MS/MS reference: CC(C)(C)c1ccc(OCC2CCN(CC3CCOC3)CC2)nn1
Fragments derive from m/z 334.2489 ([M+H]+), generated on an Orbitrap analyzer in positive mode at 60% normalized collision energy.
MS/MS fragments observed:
43.018 27 "C2H3O+", 55.054 84 "C4H7+", 57.070 33 "C4H9+", 67.054 46 "C5H7+", 98.096 138 "C6H12N+", 110.096 32 "C7H12N+", 112.112 36 "C7H14N+", 182.154 1000 "C11H20NO+"
